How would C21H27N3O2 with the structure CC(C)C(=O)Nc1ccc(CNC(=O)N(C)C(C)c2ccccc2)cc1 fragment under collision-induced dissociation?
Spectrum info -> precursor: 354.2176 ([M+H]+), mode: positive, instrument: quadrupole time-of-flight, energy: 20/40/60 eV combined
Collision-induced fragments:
**intense (over 30%)** 106.066 [C7H8N+] / 105.070 [C8H9+]
**moderate (5 to 30%)** 164.108 [C10H14NO+] / 176.108 [C11H14NO+] / 191.118 [C11H15N2O+] / 77.039 [C6H5+] / 354.217 [C21H28N3O2+] / 94.065 [C6H8N+]
**faint (up to 5%)** 79.054 [C6H7+] / 87.055 [C3H7N2O+] / 103.054 [C8H7+] / 134.097 [C9H12N+]
Collision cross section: 194.9
